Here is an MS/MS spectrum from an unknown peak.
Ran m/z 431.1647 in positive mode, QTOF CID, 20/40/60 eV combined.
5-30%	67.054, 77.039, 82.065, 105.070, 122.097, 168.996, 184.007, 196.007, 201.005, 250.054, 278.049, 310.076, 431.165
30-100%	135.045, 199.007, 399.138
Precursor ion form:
[M+H]+
Assigned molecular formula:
C22H26N2O5S
Propose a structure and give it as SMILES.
COC(=O)c1ccccc1S(=O)(=O)N1CCC(C(=O)Nc2cc(C)ccc2C)CC1
